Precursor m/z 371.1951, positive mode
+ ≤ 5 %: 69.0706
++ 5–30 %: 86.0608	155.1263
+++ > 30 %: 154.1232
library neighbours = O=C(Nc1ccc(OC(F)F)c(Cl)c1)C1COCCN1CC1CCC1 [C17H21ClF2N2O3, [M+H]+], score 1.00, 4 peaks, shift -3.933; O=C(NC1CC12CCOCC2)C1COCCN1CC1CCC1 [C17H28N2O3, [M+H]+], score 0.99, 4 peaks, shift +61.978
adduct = [M+H]+
neutral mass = 370.1868
formula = C19H25F3N2O2
fragments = 154.1232 C9H16NO+; 86.0608 C4H8NO+
smiles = CN(Cc1ccccc1C(F)(F)F)C(=O)C1COCCN1CC1CCC1
name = 4-(cyclobutylmethyl)-N-methyl-N-{[2-(trifluoromethyl)phenyl]methyl}morpholine-3-carboxamide
instrument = Bruker timsTOF Pro 2
collision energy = 40 eV
ccs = 179.0
